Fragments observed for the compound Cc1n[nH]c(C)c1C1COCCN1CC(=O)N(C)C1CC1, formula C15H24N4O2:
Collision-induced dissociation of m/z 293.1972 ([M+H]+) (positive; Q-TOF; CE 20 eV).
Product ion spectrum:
INTENSE: 293.198 [C15H25N4O2+]	194.130 [C10H16N3O+]	155.119 [C8H15N2O+]	197.130 [C10H17N2O2+]. MODERATE: 109.077 [C6H9N2+]	84.081 [C5H10N+]	98.061 [C5H8NO+]	123.092 [C7H11N2+].
Collision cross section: 166.4
